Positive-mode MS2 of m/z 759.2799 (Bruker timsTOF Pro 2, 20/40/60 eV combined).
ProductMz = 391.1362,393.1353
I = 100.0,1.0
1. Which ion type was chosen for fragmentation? [2M+Na]+
2. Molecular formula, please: C17H19F3N4O2
